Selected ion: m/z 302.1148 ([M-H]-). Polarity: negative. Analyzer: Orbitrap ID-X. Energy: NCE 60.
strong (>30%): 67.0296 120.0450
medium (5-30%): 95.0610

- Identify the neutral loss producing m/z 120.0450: C8H10N2O3
- Formula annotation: C15H17N3O4
- Structure, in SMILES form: CCn1cc(C(=O)NC(C(=O)O)c2ccc(OC)cc2)cn1
